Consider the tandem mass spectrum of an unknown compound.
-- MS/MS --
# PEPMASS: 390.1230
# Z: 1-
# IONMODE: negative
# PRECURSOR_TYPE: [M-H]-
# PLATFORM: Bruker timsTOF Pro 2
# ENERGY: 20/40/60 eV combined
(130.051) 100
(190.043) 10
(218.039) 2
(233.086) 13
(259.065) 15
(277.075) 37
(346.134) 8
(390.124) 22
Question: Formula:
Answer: C19H22ClN3O4
Question: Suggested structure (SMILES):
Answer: c1(C)ccc(-n2nc(C)c(CC(=O)N3CCOCC3C(=O)O)c2C)cc1Cl
